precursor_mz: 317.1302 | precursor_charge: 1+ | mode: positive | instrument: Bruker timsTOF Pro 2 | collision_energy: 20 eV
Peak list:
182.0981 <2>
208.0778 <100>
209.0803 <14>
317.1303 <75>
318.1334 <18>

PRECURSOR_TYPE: [M+H]+. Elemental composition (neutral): C17H17FN2O3. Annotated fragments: 208.0778 C11H11FNO2+. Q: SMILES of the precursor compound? O=C(Nc1ccccc1O)c1ccc(N2CCOCC2)c(F)c1.
